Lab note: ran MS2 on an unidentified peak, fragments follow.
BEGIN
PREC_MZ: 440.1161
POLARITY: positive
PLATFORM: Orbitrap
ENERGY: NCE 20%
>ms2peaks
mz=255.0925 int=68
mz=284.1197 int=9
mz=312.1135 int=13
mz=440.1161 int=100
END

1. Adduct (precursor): [M+H]+
2. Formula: C23H19ClFN3O3
3. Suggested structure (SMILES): CC(=NNC(=O)COc1ccccc1Cl)c1ccc(NC(=O)c2cccc(F)c2)cc1
